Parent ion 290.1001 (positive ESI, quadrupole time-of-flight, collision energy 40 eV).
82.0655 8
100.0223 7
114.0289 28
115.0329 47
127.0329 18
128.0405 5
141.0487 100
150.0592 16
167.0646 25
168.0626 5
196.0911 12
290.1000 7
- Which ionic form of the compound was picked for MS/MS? [M+H]+
- Candidate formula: C11H19N3O2S2
- Fragment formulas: 167.0646 C8H11N2S+; 150.0592 C5H12NO2S+; 141.0487 C6H9N2S+; 127.0329 C5H7N2S+; 115.0329 C4H7N2S+
- Which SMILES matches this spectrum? Cc1csc(N2CCN(CCS(C)(=O)=O)CC2)n1
